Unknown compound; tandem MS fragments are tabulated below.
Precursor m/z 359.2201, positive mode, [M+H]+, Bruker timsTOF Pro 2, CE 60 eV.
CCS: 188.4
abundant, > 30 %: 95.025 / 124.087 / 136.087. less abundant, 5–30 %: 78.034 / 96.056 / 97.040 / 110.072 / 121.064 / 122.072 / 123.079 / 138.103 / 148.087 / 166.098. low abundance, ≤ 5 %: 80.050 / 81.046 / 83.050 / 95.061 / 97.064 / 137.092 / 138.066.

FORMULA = C18H26N6O2
SMILES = C(C1CCC1)n1nccc1C(=O)N(C)CC1OCCC1c1nc(C)n[nH]1
